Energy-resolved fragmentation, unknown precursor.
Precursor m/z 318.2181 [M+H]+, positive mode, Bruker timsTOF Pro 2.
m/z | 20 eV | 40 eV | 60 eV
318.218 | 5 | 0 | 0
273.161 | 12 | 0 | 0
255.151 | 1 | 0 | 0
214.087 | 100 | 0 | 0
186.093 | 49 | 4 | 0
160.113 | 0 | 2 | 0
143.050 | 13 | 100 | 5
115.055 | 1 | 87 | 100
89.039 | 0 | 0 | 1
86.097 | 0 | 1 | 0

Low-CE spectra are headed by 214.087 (C13H12NO2+); high-CE spectra are headed by 115.055 (C9H7+).
Fragments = 273.161 C16H21N2O2+; 214.087 C13H12NO2+; 186.093 C12H12NO+; 143.050 C10H7O+; 115.055 C9H7+
Formula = C18H27N3O2
Smiles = CCCNC(=O)C(C)NC(=O)C1(N(C)C)CCc2ccccc21
